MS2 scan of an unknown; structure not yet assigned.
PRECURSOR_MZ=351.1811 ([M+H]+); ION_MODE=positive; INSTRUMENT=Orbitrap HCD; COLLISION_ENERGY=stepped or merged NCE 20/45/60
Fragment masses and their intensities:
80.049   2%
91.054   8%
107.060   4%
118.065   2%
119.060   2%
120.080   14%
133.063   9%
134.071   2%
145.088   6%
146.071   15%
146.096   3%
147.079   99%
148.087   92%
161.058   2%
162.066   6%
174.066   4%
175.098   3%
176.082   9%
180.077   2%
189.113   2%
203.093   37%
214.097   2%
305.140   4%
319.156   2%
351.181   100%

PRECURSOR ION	C20H23N4O2+
FORMULA	C20H22N4O2
GROUPS	amide; alcohol; benzene ring; pyridine; pyrrolidine; pyrazole
SMILES	Cc1cc(C(=O)N2CCC(CO)(c3ccccc3)C2)c2c(C)[nH]nc2n1
